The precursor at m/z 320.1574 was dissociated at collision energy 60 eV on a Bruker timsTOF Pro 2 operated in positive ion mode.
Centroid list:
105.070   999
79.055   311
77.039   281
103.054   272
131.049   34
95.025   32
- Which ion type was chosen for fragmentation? [M+H]+
- Molecular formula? C17H19F2N3O
- Which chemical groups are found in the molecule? amide, benzene ring, pyrazole
- Structure, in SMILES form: O=C(NCC1(C(F)F)CC1)c1ccn(CCc2ccccc2)n1
- Common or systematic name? N-{[1-(difluoromethyl)cyclopropyl]methyl}-1-(2-phenylethyl)-1H-pyrazole-3-carboxamide
